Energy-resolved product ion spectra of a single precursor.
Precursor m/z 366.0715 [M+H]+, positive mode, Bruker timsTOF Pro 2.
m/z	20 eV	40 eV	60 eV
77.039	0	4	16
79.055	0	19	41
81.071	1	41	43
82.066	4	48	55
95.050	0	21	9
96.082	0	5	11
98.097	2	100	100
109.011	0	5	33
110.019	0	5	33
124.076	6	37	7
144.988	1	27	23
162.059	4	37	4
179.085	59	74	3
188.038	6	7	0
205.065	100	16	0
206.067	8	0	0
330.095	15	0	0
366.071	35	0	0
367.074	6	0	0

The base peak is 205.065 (C7H13N2O3S+) when the collision energy is low and 98.097 (C6H12N+) when it is high.
MS2 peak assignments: 330.095 C13H20N3O3S2+, 205.065 C7H13N2O3S+, 179.085 C6H15N2O2S+, 162.059 C6H12NO2S+, 144.988 C6H6ClS+, 124.076 C7H10NO+, 110.019 C6H6S+, 109.011 C6H5S+. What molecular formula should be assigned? C13H20ClN3O3S2. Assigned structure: NS(=O)(=O)CC1CCN(C(=O)NCCc2ccc(Cl)s2)CC1. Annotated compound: N-[2-(5-chlorothiophen-2-yl)ethyl]-4-(sulfamoylmethyl)piperidine-1-carboxamide.
